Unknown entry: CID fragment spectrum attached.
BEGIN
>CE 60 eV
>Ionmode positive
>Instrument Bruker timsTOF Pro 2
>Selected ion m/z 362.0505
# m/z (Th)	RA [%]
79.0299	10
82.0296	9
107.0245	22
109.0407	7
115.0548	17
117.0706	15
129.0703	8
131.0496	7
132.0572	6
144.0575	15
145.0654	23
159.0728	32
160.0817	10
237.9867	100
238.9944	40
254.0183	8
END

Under [M+H]+, neutral M equals 362.0505 - 1.0073 = 361.0432 Da.
Elemental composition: C16H16BrN3O2, +1.8 ppm, RDBE 10.
Consistent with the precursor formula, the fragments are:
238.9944 C10H10BrNO+, loss of C6H7N2O
237.9867 C10H9BrNO+, loss of C6H8N2O
145.0654 C10H9O+, loss of C6H8BrN3O
144.0575 C8H6N3+, loss of C8H11BrO2
117.0706 C9H9+, loss of C7H8BrN3O2
115.0548 C9H7+, loss of C7H10BrN3O2
107.0245 C5H3N2O+, loss of C11H14BrNO
82.0296 C4H4NO+, loss of C12H13BrN2O
79.0299 C4H3N2+, loss of C12H14BrNO2
Candidate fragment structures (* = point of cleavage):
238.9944 *Oc1ccc(Br)cc1C1CCCN1*
237.9867 *Oc1ccc(Br)cc1C1CCCN1*
107.0245 *C(=O)c1cncnc1
79.0299 *c1cncnc1
This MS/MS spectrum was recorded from COc1ccc(Br)cc1C1CCCN1C(=O)c1cncnc1, which has the formula C16H16BrN3O2.
